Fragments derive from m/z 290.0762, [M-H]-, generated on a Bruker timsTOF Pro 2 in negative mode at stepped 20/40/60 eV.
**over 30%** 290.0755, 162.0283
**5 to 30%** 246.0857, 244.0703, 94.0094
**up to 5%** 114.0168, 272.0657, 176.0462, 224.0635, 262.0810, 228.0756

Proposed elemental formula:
C11H12F3N3O3
Please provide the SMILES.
O=C(O)C1(O)CCCN(c2ccc(C(F)(F)F)nn2)C1
Identify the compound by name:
3-hydroxy-1-[6-(trifluoromethyl)pyridazin-3-yl]piperidine-3-carboxylic acid
